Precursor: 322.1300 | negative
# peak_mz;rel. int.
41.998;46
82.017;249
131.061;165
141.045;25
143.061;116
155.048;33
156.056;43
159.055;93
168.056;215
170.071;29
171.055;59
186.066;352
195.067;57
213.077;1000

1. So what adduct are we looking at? [M-H]-
2. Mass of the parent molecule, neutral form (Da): 323.1382
3. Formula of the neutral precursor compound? C17H17N5O2
4. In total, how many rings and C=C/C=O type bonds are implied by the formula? 12
5. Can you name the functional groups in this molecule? benzene ring, imidazole
6. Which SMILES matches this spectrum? Cc1noc(C)c1CN1CC(O)=C(c2nc3ccccc3[nH]2)C1=N
7. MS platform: Orbitrap ID-X
8. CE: NCE 60%
